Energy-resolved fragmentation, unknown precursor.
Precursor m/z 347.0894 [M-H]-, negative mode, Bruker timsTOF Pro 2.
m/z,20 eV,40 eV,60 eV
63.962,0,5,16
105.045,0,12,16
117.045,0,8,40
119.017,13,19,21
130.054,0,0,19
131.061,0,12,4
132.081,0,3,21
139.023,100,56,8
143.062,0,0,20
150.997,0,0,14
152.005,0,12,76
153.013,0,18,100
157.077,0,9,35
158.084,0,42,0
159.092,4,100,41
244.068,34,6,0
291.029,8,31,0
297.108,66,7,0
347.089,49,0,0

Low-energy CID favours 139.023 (C4H8FO2S-), whereas high-energy CID favours 153.013 (C6H5N2OS-).
1. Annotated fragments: 291.029 C10H12FN2O3S2-; 153.013 C6H5N2OS-; 152.005 C6H4N2OS-; 150.997 C6H3N2OS-; 139.023 C4H8FO2S-; 119.017 C4H7O2S-; 63.962 O2S-
2. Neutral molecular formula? C14H21FN2O3S2
3. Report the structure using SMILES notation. O=S(=O)(CCCCF)Nc1ccc(N=S2(=O)CCCC2)cc1
